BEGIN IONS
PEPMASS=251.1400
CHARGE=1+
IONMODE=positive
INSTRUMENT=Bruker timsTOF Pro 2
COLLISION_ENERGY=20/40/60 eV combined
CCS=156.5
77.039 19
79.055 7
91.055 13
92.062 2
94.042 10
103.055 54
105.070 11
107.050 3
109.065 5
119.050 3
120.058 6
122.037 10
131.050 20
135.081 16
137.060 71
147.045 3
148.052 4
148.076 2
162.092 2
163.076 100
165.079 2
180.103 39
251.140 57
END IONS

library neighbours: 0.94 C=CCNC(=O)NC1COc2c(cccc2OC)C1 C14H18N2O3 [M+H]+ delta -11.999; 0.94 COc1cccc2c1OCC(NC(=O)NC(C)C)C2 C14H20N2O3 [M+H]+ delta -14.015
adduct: [M+H]+
candidate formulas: C10H19FN2O4 (-0.6 ppm), C13H18N2O3 (+3.9 ppm), C11H20F2N2S (+4.8 ppm); 10 CHNOPSFCl formulas within 10 ppm
formula: C13H18N2O3
precursor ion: C13H19N2O3+
fragments: 163.076 C10H11O2+, 137.060 C8H9O2+, 103.055 C8H7+
groups: methoxy, urea, benzene ring
smiles: CCNC(=O)NC1COc2c(cccc2OC)C1
